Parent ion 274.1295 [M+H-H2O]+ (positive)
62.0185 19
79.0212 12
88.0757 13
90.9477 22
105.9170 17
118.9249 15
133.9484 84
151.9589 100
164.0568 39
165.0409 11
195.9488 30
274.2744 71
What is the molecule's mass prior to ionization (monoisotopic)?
291.1331
Formulas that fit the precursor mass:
C13H17N5O3 (-1.2 ppm), C9H21F3N3O2P (+1.5 ppm), C8H17F4N5O2 (+3.3 ppm); 10 CHNOPSFCl formulas within 5 ppm
Which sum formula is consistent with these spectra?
C13H17N5O3
Which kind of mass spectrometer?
Orbitrap ID-X
CE:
NCE 30
